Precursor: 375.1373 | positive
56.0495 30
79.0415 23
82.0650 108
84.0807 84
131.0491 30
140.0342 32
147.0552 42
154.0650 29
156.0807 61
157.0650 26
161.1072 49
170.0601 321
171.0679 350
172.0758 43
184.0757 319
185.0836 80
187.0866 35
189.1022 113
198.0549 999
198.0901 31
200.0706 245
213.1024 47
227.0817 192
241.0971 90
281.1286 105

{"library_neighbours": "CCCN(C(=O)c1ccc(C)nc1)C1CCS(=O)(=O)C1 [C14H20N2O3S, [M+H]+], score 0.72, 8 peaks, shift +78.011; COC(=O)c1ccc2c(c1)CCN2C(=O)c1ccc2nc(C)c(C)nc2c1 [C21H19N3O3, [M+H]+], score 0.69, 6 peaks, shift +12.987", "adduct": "[M+H]+", "formula": "C19H22N2O4S", "precursor_ion": "C19H23N2O4S+", "rdbe": "10", "smiles": "c1(Oc2ccncc2C(=O)N2CCC(S(=O)(=O)CC)CC2)ccccc1", "instrument": "Orbitrap ID-X", "collision_energy": "60% (normalized)"}
